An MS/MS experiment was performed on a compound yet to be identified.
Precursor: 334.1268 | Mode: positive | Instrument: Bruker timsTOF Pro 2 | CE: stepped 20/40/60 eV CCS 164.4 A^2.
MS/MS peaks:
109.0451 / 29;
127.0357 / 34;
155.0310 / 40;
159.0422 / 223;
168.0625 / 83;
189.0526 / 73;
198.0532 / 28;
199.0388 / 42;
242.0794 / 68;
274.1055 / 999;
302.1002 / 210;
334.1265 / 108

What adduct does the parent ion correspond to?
[M+H]+
MolecularFormula:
C15H18F3NO4
Connectivity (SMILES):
COC(C(=O)N1CC(O)C(OC)C1)c1ccccc1C(F)(F)F
